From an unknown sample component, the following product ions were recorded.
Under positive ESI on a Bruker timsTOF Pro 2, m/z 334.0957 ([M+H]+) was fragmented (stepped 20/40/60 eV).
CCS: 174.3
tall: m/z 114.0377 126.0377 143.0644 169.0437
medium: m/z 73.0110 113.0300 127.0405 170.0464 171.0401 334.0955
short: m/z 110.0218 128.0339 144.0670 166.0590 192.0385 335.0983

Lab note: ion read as [M+H]+, so M = 334.0957 - 1.0073 = 333.0884 Da.
Of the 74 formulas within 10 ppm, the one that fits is C12H14F3N5OS (+3.9 ppm, RDBE 7).
Fragment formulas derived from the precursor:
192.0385 C6H5F3N3O+, loss of C6H10N2S
169.0437 C7H9N2OS+, loss of C5H6F3N3
166.0590 C5H7F3N3+, loss of C7H8N2OS
126.0377 C6H8NS+, loss of C6H7F3N4O
114.0377 C5H8NS+, loss of C7H7F3N4O
Everything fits Cc1cnc(CCNC(=O)Nc2cnn(CC(F)(F)F)c2)s1, a C12H14F3N5OS molecule.
Heads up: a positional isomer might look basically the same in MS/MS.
